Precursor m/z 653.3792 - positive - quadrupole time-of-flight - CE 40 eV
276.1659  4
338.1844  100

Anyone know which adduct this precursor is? [2M+Na]+. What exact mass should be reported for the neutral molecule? 315.1947. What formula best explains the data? C18H25N3O2. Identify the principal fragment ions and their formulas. 338.1844 C18H25N3NaO2+.
